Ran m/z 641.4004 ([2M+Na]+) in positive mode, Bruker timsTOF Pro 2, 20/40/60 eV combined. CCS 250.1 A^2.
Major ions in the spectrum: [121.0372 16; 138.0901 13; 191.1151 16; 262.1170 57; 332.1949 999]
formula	C16H27N3O3
smiles	CCC(CC)c1cc(CNC(=O)NC2CCCCC2O)on1
